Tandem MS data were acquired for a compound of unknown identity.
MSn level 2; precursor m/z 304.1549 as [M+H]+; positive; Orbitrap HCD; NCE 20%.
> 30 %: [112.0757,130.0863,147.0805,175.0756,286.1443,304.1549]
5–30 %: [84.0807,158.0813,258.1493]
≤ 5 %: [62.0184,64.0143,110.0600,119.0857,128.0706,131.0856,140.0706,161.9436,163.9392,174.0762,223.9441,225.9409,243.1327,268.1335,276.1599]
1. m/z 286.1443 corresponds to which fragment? C17H20NO3+
2. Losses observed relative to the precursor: H2O (water) to 286.1443
3. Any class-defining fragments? 84.0807 = tetrahydropyridinium (piperidine type)
4. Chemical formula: C17H21NO4
5. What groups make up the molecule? carboxylic acid, amide, benzene ring, piperidine
6. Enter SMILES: Cc1cc2c(cc1C)OC(C(=O)N1CCCC(C(=O)O)C1)C2
